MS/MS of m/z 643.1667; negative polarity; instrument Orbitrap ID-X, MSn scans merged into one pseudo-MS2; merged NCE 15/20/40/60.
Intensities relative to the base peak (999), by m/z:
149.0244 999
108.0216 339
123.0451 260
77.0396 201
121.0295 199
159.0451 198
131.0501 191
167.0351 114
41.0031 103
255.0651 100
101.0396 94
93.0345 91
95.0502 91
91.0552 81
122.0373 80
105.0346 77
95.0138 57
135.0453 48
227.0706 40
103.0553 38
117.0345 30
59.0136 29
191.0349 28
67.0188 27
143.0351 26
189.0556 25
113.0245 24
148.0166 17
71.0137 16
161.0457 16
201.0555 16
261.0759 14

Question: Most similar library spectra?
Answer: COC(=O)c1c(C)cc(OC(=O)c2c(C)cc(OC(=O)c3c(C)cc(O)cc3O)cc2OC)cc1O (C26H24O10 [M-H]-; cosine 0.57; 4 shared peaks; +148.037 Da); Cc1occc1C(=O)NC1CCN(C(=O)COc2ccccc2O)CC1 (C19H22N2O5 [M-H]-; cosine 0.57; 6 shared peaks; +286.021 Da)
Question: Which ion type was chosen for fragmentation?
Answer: [M+HCOO]-
Question: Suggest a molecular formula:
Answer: C30H30O13
Question: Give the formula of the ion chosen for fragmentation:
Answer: C31H31O15-
Question: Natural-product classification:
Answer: Shikimates and Phenylpropanoids > Phenylethanoids (C6-C2)
Question: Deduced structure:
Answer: O=C1C=CC(O)(CC(=O)OCC2OC(OC(=O)CC3(O)C=CC(=O)C=C3)C(OC(=O)Cc3ccccc3)C(O)C2O)C=C1
Question: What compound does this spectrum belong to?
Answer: Jacaglabroside b
Question: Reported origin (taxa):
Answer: Jacaranda glabra
